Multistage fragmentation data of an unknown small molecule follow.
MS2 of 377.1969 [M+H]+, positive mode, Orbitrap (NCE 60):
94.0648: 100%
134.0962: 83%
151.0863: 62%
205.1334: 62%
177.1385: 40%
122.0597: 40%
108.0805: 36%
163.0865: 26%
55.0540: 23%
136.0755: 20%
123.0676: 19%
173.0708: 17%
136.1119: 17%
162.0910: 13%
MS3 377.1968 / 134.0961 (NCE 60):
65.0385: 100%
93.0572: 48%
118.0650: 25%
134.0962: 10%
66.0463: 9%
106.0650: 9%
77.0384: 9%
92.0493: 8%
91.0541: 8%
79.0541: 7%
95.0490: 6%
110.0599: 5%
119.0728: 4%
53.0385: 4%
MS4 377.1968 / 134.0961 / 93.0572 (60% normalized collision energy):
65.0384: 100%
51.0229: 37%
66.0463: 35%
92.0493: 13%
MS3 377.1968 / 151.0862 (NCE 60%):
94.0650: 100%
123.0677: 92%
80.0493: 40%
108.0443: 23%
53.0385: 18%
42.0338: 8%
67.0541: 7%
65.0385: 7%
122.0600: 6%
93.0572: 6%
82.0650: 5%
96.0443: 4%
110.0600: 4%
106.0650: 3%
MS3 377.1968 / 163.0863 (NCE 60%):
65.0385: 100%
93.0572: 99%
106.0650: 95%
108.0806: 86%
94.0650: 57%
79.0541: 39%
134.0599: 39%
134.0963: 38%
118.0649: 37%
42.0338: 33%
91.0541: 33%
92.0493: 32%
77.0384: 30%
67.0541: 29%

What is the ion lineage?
C22H25N4O2+, minus C14H14N2O gives C8H11N2O+
C22H25N4O2+, minus C13H14N2O gives C9H11N2O+
- Which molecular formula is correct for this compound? C22H24N4O2
- Tentative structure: c1cn(C)c(=O)cc1CN1CCC(n2nc(-c3ccccc3)ccc2=O)CC1
